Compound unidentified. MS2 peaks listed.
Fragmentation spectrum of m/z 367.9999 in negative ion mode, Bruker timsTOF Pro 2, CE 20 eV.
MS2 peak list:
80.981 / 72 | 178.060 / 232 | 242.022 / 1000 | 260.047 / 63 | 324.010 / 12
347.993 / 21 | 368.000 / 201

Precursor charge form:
[M-H]-
Empirical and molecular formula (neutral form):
C11H10F3N3O4S2
Notes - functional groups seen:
carboxylic acid; sulfonamide; thiophene; pyrazole; trifluoromethyl
Structure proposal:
Cc1cc(NS(=O)(=O)c2cc(C(=O)O)cs2)nn1CC(F)(F)F
